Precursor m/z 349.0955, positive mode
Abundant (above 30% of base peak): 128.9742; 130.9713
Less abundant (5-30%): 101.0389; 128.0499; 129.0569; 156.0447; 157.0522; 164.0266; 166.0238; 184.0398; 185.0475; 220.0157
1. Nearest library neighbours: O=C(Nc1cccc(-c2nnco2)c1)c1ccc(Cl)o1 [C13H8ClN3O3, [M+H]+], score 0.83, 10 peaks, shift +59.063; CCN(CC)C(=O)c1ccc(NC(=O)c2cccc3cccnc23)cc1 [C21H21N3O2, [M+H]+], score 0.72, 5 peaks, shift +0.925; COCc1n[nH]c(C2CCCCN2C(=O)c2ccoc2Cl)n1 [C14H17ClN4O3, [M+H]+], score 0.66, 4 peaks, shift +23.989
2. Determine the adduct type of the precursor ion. [M+H]+
3. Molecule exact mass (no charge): 348.0877
4. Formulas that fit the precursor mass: C18H12F4N2O (-1.0 ppm), C17H17ClN2O4 (+1.5 ppm), C15H22ClFN2S2 (-4.2 ppm); 108 CHNOPSFCl formulas within 10 ppm
5. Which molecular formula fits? C17H17ClN2O4
6. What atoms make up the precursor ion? C17H18ClN2O4+
7. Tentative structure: O=C(Nc1cccc(C(=O)N2CCCC(O)C2)c1)c1ccc(Cl)o1
8. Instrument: Bruker timsTOF Pro 2
9. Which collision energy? 60 eV
10. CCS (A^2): 182.9
